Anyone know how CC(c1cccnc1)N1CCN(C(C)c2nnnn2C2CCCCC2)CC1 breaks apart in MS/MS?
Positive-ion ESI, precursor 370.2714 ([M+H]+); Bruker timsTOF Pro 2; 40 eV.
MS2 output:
84.068:2[C4H8N2+] 84.081:7[C5H10N+] 106.065:43[C7H8N+] 108.081:24[C7H10N+] 111.092:4[C6H11N2+] 112.100:4[C6H12N2+] 113.108:42[C6H13N2+] 218.166:100[C13H20N3+]
CCS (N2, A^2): 192.4
